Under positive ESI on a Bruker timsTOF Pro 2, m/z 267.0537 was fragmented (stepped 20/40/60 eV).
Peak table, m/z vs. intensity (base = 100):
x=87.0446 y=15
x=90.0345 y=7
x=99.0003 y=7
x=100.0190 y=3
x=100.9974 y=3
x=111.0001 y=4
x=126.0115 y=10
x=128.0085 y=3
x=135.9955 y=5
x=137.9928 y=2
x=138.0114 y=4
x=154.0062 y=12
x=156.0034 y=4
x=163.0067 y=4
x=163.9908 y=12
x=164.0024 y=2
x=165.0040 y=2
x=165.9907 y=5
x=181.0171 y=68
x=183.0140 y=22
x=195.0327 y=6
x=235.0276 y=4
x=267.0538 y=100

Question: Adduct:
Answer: [M+H]+
Question: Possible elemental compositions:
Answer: C12H11ClN2O3 (+2.3 ppm), C7H12Cl2N6O (+5.5 ppm), C6H12ClN6O2P (+6.1 ppm); 39 CHNOPSFCl formulas within 10 ppm
Question: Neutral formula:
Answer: C12H11ClN2O3
Question: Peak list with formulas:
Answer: 235.0276 C11H8ClN2O2+; 195.0327 C9H8ClN2O+; 181.0171 C8H6ClN2O+; 163.9908 C8H3ClNO+; 163.0067 C8H4ClN2+; 87.0446 C4H7O2+
Question: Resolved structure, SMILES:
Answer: COC(=O)CCn1cnc2cc(Cl)ccc2c1=O
